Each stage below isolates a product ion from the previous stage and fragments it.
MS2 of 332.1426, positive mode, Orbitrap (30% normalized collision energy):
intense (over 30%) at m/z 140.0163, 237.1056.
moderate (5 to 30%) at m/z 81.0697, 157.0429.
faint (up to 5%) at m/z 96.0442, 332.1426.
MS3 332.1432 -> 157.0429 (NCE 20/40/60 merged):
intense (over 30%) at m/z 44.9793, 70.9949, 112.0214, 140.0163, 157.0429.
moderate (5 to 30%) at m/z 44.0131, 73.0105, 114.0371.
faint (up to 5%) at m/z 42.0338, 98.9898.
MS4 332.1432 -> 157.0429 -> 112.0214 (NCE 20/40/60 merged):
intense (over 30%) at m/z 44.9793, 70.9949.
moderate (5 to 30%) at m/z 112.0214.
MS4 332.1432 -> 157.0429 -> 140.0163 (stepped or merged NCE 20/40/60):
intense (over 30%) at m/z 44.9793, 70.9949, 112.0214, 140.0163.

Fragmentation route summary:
C17H22N3O2S+ -(C11H13NO)-> C6H9N2OS+ -(CH3NO)-> C5H6NS+
C17H22N3O2S+ -(C11H13NO)-> C6H9N2OS+ -(H3N)-> C6H6NOS+
ADDUCT: [M+H]+
FORMULA: C17H21N3O2S
SMILES: Cc1nc(C)c(C(=O)NC2CCC(Oc3ccccn3)CC2)s1
